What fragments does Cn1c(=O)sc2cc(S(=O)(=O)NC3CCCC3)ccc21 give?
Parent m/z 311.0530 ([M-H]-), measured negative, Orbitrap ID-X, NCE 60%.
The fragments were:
203.0278 ... 26
195.9526 ... 15
176.0170 ... 10
174.9966 ... 22
164.9883 ... 12
164.0043 ... 18
64.9698 ... 43
63.9620 ... 100
